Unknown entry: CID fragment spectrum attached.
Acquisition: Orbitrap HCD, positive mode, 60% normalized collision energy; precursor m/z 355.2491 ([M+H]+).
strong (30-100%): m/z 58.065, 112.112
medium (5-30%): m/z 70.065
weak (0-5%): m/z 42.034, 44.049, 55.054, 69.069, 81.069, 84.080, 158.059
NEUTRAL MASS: 354.2420
FRAGMENTS: 112.112 C7H14N+; 70.065 C4H8N+; 58.065 C3H8N+
FORMULA: C21H30N4O
GROUPS: amide; tertiary amine; benzene ring; indole; piperidine; piperazine
SMILES: Cc1ccc2[nH]c(C(=O)N3CCN(CC4CCCCN4C)CC3)cc2c1
